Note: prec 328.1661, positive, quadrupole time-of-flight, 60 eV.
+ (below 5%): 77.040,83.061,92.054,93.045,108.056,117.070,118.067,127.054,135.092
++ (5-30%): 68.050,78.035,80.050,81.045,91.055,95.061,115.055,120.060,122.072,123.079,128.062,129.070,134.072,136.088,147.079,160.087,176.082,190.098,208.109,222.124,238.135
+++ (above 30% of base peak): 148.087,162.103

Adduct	[M+H]+
Neutral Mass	327.1583
Precursor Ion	C18H22N3O3+
Formula	C18H21N3O3
Rdbe	10
Smiles	COC(=O)C1CCc2nnc(C3CCOC3c3ccccc3)n2C1
